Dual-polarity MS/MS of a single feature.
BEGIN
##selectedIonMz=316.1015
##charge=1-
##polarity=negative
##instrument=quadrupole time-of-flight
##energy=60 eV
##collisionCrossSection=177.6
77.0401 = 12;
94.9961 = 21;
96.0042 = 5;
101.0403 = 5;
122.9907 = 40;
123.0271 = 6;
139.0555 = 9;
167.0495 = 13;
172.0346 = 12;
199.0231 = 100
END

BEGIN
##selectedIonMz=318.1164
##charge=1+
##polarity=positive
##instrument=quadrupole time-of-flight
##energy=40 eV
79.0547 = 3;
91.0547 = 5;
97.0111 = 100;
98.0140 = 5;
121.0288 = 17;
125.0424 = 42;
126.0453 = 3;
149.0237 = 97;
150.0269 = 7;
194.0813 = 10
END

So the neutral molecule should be 317.1088 from 316.1015 as [M-H]-, 317.1091 from 318.1164 as [M+H]+.
{"formula": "C17H19NO3S", "fragments": "from the [M+H]+ precursor, 194.0813 C10H12NO3+, 149.0237 C8H5O3+, 125.0424 C7H9S+, 121.0288 C7H5O2+, 97.0111 C5H5S+", "name": "3-{ethyl[1-(thiophen-3-yl)propan-2-yl]carbamoyl}benzoic acid", "smiles": "CCN(C(=O)c1cccc(C(=O)O)c1)C(C)Cc1ccsc1"}
